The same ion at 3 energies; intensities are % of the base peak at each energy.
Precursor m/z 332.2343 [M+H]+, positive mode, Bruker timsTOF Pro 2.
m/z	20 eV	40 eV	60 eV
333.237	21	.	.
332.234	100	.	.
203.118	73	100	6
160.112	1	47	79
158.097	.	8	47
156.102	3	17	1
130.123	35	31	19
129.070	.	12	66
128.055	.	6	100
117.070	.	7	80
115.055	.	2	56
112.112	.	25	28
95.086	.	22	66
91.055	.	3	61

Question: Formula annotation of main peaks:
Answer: 203.118 C12H15N2O+; 160.112 C11H14N+; 158.097 C11H12N+; 156.102 C8H14NO2+; 130.123 C7H16NO+; 129.070 C10H9+; 117.070 C9H9+; 115.055 C9H7+
Question: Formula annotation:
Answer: C19H29N3O2
Question: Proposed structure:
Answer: CC1CC(CO)CN(C(=O)NC2CCN(C)C2c2ccccc2)C1
Question: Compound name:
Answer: 3-(hydroxymethyl)-5-methyl-N-(1-methyl-2-phenylpyrrolidin-3-yl)piperidine-1-carboxamide
